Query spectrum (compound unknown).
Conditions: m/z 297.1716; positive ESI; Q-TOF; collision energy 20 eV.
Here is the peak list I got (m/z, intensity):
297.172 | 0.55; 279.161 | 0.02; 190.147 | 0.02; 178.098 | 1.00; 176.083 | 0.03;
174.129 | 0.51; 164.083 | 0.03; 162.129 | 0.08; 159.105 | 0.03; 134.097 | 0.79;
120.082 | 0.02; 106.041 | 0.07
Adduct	[M+H]+
Neutral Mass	296.1637
Precursor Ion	C17H21N4O+
Fragments	178.098 C9H12N3O+; 176.083 C9H10N3O+; 174.129 C12H16N+; 162.129 C11H16N+; 134.097 C9H12N+; 106.041 C5H4N3+
Formula	C17H20N4O
Rdbe	10
Groups	amide, aniline nitrogen, benzene ring
Name	3-ethyl-1-methyl-4-(pyrazine-2-carbonyl)-2,3,4,5-tetrahydro-1H-1,4-benzodiazepine
Smiles	CCC1CN(C)c2ccccc2CN1C(=O)c1cnccn1
